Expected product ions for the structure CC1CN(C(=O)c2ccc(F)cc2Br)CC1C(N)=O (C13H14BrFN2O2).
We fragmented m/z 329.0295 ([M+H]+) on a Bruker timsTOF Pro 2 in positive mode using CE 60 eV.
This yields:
| m/z | rel. int. |
|---|---|
| 94.022 | 24 |
| 112.033 | 2 |
| 152.934 | 4 |
| 172.940 | 100 |
| 200.938 | 63 |
CCS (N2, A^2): 160.1
